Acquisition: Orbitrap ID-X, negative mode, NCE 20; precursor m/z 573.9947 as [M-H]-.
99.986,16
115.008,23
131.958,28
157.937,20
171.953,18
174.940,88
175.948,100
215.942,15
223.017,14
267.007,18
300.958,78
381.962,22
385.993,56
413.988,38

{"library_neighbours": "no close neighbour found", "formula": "C17H17N7O8S4", "fragments": "215.942 C6H2NO4S2-; 175.948 C4H2NO3S2-; 171.953 C5H2NO2S2-; 157.937 C4NO2S2-; 131.958 C3H2NOS2-; 115.008 C2H3N4S-; 99.986 C3H2NOS-", "smiles": "COC1(NC(=O)C2SC(=C(C(N)=O)C(=O)O)S2)C(=O)N2C(C(=O)O)=C(CSc3nnnn3C)CSC21", "name": "cefotetan"}
